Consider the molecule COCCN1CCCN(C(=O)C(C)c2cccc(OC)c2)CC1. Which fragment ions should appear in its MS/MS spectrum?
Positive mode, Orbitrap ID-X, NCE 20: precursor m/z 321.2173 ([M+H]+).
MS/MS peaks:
strong (>30%): 220.133 [C13H18NO2+] 321.217 [C18H29N2O3+]
medium (5-30%): 159.149 [C8H19N2O+] 278.176 [C16H24NO3+]
weak (<5%): 102.091 [C5H12NO+] 116.107 [C6H14NO+] 135.080 [C9H11O+] 289.191 [C17H25N2O2+]
